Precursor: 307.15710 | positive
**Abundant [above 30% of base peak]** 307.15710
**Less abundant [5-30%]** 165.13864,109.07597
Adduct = [M+H]+
Neutral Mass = 306.1499
Formula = C17H23ClN2O
Fragments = 165.13864 C10H17N2+, 109.07597 C6H9N2+
Smiles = Cc1ccc(OCCCCCc2c(C)n[nH]c2C)c(Cl)c1
Instrument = Orbitrap ID-X
Collision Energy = NCE 15
